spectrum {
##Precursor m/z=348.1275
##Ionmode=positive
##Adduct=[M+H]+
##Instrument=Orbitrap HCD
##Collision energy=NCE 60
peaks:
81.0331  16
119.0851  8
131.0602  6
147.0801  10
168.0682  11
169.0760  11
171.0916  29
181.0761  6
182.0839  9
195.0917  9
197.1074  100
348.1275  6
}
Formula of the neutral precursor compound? C19H17N5S
Moieties: aniline nitrogen; pyridine; piperidine; thiazole
Structure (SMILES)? c1cnc2nc(C3CCN(c4nc5cnccc5s4)CC3)ccc2c1
